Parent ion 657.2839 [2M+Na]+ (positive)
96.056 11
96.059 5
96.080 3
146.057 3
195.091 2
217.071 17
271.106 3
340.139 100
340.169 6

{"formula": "C15H19N5O3", "groups": "amide, methoxy, pyrrolidine", "smiles": "c1n[nH]c(C2CC(OC)CN2C(=O)c2noc3c2CCCC3)n1", "name": "3-[(2S,4R)-4-methoxy-2-(1H-1,2,4-triazol-5-yl)pyrrolidine-1-carbonyl]-4,5,6,7-tetrahydro-1,2-benzoxazole", "instrument": "Bruker timsTOF Pro 2", "collision_energy": "60 eV", "ccs": "254.2"}
